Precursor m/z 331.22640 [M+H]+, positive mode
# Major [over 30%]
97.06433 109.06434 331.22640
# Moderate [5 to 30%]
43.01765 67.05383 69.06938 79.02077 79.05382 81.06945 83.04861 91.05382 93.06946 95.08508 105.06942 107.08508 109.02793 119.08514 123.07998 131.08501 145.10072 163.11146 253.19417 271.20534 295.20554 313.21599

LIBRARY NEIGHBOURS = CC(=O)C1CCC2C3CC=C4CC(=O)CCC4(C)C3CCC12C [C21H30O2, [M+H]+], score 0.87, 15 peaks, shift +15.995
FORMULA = C21H30O3
PRECURSOR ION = C21H31O3+
CLASS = Lipids and lipid-like molecules > Steroids and steroid derivatives > Pregnane steroids
SMILES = CC(=O)C1(O)CCC2C3CCC4=CC(=O)CCC4(C)C3CCC21C
NAME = hydroxyprogesterone
INSTRUMENT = Orbitrap ID-X
COLLISION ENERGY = stepped or merged NCE 20/30/60
